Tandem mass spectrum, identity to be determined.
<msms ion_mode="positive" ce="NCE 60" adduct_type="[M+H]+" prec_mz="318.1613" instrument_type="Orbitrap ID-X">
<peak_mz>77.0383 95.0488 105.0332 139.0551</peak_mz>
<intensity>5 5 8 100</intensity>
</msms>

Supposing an [M+H]+ ion, M works out to 318.1613 - 1.0073 = 317.1540 Da.
Accurate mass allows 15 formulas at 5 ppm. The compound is C17H20FN3O2 (+0.2 ppm, 9 rings plus double bonds).
Explained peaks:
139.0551 C8H8FO+, loss of C9H13N3O
105.0332 C7H5O+, loss of C10H16FN3O
95.0488 C6H7O+, loss of C11H14FN3O
77.0383 C6H5+, loss of C11H16FN3O2; phenyl
Product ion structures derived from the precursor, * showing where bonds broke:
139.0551 *Cc1ccc(OC)c(F)c1
105.0332 *c1ccc(OC)c(*)c1
Final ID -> COc1ccc(Cn2cc3c(n2)CC(C)(C)CNC3=O)cc1F | C17H20FN3O2
